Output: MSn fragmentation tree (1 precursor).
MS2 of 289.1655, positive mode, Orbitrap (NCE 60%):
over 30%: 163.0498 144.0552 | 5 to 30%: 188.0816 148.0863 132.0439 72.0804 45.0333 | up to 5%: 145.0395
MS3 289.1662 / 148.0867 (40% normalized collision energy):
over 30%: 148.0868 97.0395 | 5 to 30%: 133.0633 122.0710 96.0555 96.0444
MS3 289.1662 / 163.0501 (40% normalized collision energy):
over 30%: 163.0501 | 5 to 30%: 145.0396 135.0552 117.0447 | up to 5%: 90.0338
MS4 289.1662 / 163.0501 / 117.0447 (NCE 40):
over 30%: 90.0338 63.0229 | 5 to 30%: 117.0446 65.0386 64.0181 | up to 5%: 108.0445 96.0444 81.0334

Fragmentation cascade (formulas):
C15H21N4O2+, minus C7H11NO2 gives C8H10N3+
What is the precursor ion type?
[M+H]+
Elemental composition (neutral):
C15H20N4O2
Deduced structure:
c1cccn2cc(C(=O)NCCN3CCOCC3C)nc12
